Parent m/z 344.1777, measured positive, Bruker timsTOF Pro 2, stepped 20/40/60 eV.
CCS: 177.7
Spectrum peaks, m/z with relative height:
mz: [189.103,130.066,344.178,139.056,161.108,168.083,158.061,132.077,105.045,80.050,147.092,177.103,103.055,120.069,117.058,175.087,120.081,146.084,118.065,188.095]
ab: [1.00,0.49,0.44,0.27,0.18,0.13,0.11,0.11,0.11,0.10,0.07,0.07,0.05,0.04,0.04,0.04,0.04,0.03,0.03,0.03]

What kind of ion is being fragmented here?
[M+H]+
Formula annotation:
C19H22FN3O2
Best-matching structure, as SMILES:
COc1cccc(CNCC2CC(=O)N(C)C2c2ccncc2)c1F
